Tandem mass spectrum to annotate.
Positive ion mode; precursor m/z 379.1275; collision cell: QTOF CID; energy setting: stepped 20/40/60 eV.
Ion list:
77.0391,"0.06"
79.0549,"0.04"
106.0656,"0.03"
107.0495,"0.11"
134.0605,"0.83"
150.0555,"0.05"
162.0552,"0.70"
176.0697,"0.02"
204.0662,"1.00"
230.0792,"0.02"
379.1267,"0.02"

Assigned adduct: [M+H]+. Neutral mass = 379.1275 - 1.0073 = 378.1202 Da.
formula_candidates=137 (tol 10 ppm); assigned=C19H17F3N2O3; error=+2.9 ppm; rdbe=11
Peak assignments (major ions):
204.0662 C11H10NO3+, loss of C8H8F3N
162.0552 C9H8NO2+, loss of C10H10F3NO
150.0555 C8H8NO2+, loss of C11H10F3NO
134.0605 C8H8NO+, loss of C11H10F3NO2
107.0495 C7H7O+, loss of C12H11F3N2O2
106.0656 C7H8N+, loss of C12H10F3NO3
77.0391 C6H5+, loss of C13H13F3N2O3; phenyl
It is N-(2,2-difluoroethyl)-N-(4-fluorophenyl)-3-(3-oxo-3,4-dihydro-2H-1,4-benzoxazin-4-yl)propanamide, C19H17F3N2O3; SMILES string O=C(CCN1C(=O)COc2ccccc21)N(CC(F)F)c1ccc(F)cc1.
